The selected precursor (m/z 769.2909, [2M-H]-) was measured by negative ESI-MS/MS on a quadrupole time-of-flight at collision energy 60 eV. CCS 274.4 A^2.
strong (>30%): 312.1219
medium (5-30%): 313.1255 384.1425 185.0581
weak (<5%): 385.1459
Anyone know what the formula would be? C19H22F3NO4
Propose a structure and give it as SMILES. O=C(O)CCN(C(=O)C1CC1c1cccc(C(F)(F)F)c1)C1CCOCC1
